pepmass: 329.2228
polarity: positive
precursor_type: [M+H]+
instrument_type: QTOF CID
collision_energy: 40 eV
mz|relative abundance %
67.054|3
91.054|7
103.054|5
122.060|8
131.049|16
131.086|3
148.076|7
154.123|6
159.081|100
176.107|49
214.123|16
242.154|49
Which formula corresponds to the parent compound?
C20H28N2O2
Annotated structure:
O=C(NC1CCCC1N1CCC(O)C1)c1cccc(C2CCC2)c1
